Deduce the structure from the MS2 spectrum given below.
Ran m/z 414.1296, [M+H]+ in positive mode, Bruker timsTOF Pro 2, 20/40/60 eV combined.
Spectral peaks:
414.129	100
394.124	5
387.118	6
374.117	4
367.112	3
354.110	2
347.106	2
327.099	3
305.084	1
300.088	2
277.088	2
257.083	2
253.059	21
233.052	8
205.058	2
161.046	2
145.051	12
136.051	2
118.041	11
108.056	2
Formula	C19H14F3N7O
Smiles	Cc1cccc(-n2ncc(C(=O)Nc3ccc(-n4nccn4)nc3)c2C(F)(F)F)c1
